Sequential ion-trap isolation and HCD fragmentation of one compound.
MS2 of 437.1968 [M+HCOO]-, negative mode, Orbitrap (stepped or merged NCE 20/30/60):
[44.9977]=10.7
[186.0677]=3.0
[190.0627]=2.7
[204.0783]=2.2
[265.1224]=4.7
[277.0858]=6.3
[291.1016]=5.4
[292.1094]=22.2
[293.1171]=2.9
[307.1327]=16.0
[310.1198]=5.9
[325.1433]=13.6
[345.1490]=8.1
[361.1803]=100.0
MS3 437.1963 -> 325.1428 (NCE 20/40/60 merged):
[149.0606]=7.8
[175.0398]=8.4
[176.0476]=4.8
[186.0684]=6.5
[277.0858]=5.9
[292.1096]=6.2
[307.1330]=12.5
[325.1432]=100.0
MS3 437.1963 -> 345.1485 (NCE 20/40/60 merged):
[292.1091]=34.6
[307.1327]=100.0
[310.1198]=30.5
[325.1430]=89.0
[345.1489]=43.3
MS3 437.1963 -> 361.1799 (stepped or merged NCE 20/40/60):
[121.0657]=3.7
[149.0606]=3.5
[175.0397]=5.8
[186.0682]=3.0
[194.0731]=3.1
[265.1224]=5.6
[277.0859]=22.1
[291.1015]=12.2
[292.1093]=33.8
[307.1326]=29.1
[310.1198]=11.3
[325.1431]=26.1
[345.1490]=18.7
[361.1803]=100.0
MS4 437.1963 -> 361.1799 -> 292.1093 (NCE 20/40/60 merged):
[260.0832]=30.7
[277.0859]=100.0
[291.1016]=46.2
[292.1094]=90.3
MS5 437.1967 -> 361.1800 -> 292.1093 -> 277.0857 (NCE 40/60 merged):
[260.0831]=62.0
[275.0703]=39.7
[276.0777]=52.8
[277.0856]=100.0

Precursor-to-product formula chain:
C23H30FO7- -(C3H9FO3)-> C20H21O4-
C23H30FO7- -(C2H4O3)-> C21H26FO4- -(C2H10FO)-> C19H16O3- -(CH3)-> C18H13O3-
1. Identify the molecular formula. C22H29FO5
2. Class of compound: Lipids and lipid-like molecules > Steroids and steroid derivatives > Hydroxysteroids
3. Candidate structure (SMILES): C1(O)CC2(C)C(CC(C)C2(O)C(=O)CO)C2CCC3=CC(=O)C=CC3(C)C12F
